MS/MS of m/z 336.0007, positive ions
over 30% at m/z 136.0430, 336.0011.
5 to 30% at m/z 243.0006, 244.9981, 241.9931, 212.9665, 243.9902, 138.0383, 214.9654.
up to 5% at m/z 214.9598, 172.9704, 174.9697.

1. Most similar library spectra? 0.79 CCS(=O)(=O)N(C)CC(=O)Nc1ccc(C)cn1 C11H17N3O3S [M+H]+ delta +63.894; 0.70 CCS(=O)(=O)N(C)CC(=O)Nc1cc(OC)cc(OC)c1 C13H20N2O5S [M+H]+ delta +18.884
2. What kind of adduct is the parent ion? [M+H]+
3. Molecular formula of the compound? C10H14BrN3O3S
4. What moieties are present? amide, sulfonamide, pyridine, aryl bromide
5. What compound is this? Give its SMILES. CCS(=O)(=O)N(C)CC(=O)Nc1ccc(Br)cn1
6. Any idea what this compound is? N-(5-bromopyridin-2-yl)-2-(N-methylethanesulfonamido)acetamide
7. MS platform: Bruker timsTOF Pro 2
8. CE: 20 eV
9. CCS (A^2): 163.2
